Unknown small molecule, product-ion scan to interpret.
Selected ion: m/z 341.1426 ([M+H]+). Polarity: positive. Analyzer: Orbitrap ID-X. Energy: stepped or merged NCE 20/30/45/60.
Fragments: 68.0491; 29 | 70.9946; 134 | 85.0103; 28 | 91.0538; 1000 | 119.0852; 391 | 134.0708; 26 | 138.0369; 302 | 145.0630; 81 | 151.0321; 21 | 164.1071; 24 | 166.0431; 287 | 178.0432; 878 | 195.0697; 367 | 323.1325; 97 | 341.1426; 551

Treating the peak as [M+H]+ leaves a neutral of 341.1426 - 1.0073 = 340.1353 Da.
Formula: C18H20N4OS, -1.3 ppm, RDBE 11 (one of 29 candidates at 5 ppm).
Going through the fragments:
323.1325 C18H19N4S+, loss of water (H2O)
195.0697 C8H11N4S+, loss of C10H10O
178.0432 C8H8N3S+, loss of C10H13NO
166.0431 C7H8N3S+, loss of C11H13NO
119.0852 C9H11+, loss of C9H10N4OS
91.0538 C7H7+, loss of C11H14N4OS; benzyl/tropylium
Product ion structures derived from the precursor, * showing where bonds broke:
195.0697 *NCCc1csc(-n2cccn2)n1
178.0432 *CCc1csc(-n2cccn2)n1
166.0431 *Cc1csc(-n2cccn2)n1
119.0852 *C(CC)c1ccccc1
The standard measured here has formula C18H20N4OS and structure CCC(C(=O)NCCc1csc(-n2cccn2)n1)c1ccccc1.
